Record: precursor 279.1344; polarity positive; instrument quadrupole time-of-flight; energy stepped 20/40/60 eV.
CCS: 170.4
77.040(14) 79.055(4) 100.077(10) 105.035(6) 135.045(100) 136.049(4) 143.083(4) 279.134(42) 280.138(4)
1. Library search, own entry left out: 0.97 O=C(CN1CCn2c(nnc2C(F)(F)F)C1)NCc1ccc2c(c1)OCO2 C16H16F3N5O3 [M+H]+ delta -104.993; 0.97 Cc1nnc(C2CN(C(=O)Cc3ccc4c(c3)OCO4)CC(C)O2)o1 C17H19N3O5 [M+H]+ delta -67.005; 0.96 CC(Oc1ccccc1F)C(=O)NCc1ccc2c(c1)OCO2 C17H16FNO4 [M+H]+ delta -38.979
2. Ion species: [M+H]+
3. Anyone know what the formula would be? C14H18N2O4
4. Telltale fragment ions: 100.077 = methylene-morpholinium; 77.040 = phenyl
5. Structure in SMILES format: O1COc2c(CNC(=O)C3CN(C)CCO3)cccc21
